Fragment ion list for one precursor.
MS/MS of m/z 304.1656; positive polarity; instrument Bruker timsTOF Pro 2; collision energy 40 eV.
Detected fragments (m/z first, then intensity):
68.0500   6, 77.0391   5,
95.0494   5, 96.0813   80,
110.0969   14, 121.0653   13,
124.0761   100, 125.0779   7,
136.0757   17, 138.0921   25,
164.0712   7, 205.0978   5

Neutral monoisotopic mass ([M+H]+): 304.1656 - 1.0073 = 303.1583 Da
For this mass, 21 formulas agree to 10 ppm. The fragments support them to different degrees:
C16H21N3O3 +0.1 ppm, 97%
C11H22ClN7O +2.9 ppm, 97%
C10H22N7O2P +3.5 ppm, 97%
Tied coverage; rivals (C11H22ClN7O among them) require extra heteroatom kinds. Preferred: C16H21N3O3, +0.1 ppm, RDBE 8.
Sub-formulas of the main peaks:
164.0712 C9H10NO2+, loss of C7H12N2O
138.0921 C8H12NO+, loss of C8H10N2O2
136.0757 C8H10NO+, loss of C8H12N2O2
124.0761 C7H10NO+, loss of C9H12N2O2
121.0653 C8H9O+, loss of C8H13N3O2
110.0969 C7H12N+, loss of C9H10N2O3
96.0813 C6H10N+, loss of C10H12N2O3
Product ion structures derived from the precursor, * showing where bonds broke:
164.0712 *C(=O)N1CCCc2occc2C1
138.0921 *N1CCCc2occc2C1
136.0757 *N1CCCc2occc2C1
124.0761 *C1CC(=O)N(C2CC2)C1
Conclusion: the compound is C1CC1N1CC(NC(=O)N2CCCc3occc3C2)CC1=O, formula C16H21N3O3.
